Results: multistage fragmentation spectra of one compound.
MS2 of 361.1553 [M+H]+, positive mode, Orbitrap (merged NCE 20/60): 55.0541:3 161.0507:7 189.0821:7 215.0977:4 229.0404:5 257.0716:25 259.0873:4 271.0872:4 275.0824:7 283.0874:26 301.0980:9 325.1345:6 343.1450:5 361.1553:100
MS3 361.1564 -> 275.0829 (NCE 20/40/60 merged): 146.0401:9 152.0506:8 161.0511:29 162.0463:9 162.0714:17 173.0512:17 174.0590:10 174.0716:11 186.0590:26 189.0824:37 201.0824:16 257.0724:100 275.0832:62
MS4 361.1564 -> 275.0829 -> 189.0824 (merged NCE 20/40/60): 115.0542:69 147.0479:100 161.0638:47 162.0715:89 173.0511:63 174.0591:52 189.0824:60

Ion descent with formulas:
C19H22FN2O4+ -(C5H10O)-> C14H12FN2O3+
formula	C19H21FN2O4
smiles	c12cc(F)c(N3CCC(O)CC3)c3c1n(cc(C(=O)O)c2=O)C(C)CC3
name	nadifloxacin
